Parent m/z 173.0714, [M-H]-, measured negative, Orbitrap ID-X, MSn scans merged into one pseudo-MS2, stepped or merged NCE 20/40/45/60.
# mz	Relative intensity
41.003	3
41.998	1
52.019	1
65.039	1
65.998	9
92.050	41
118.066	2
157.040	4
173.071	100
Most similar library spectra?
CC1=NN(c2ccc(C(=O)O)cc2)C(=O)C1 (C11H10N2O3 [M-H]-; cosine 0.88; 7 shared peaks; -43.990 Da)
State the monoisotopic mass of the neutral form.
174.0793
Determine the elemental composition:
C10H10N2O
Any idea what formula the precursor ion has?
C10H9N2O-
Any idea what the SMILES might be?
CC1=NN(c2ccccc2)C(=O)C1
Which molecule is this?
edaravone
